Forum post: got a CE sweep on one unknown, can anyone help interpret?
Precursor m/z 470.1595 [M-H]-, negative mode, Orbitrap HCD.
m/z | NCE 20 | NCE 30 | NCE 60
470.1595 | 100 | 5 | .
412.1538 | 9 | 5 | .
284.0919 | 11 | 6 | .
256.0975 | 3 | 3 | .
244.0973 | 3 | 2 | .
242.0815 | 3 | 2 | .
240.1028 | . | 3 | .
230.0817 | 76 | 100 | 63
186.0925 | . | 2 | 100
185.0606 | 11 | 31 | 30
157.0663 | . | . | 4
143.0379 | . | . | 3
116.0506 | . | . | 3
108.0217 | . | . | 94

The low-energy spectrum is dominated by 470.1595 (C28H24NO6-), the high-energy spectrum by 186.0925 (C12H12NO-).
Main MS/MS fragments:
284.0919 C16H14NO4-; 230.0817 C13H12NO3-; 186.0925 C12H12NO-; 185.0606 C12H9O2-; 108.0217 C6H4O2-
What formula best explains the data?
C28H25NO6
Propose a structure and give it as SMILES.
CC(C)C(=O)c1cn(CC(=O)COc2ccc(Oc3ccccc3)cc2)c2ccc(C(=O)O)cc12
